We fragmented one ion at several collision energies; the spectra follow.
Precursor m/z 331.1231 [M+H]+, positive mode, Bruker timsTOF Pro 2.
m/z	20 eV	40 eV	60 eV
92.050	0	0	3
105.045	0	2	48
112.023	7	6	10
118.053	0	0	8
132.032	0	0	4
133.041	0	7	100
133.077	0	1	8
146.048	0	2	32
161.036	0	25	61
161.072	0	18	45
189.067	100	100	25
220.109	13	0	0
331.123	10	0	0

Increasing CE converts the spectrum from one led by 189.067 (C10H9N2O2+) to one led by 133.041 (C7H5N2O+).
formula: C16H18N4O2S
smiles: CCn1c(=O)[nH]c2cc(C(=O)N(C)CCc3nccs3)ccc21
